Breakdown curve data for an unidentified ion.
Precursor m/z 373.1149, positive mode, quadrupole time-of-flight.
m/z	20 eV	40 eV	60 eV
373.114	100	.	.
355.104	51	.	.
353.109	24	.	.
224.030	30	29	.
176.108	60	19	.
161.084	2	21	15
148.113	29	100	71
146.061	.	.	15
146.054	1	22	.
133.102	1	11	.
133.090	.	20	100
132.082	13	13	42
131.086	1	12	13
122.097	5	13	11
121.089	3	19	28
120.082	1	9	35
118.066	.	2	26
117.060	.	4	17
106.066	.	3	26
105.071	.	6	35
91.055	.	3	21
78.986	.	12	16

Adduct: [M+H]+
Fragments: 355.104 C15H17F2N4O2S+, 353.109 C15H18FN4O3S+, 78.986 CH3O2S+
Formula: C15H18F2N4O3S
Name: 2-[4-(difluoromethyl)-5-methanesulfonyl-2H-1,2,3-triazol-2-yl]-N-(2,4-dimethylphenyl)propanamide
Smiles: c1(C(F)F)nn(C(C)C(=O)Nc2ccc(C)cc2C)nc1S(C)(=O)=O
